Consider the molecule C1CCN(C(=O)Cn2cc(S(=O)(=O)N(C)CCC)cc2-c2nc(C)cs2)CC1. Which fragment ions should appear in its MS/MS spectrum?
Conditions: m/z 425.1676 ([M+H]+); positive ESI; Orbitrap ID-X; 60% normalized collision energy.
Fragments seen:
productMz <- c(72.0806, 84.0806, 86.0962, 124.0213, 125.0292, 150.0369, 165.0478, 175.0323, 176.0401, 177.0478, 178.0556, 179.0272, 191.0270, 193.0427, 241.0097, 270.0361, 312.0831)
relInt <- c(2, 2, 4, 3, 3, 5, 3, 3, 52, 26, 2, 6, 3, 51, 5, 2, 100)
assignment <- c("C4H10N+", "C5H10N+", "C5H12N+", NA, NA, NA, "C8H9N2S+", "C9H7N2S+", "C9H8N2S+", "C9H9N2S+", "C9H10N2S+", "C8H7N2OS+", NA, "C9H9N2OS+", "C9H9N2O2S2+", "C10H12N3O2S2+", "C13H18N3O2S2+")
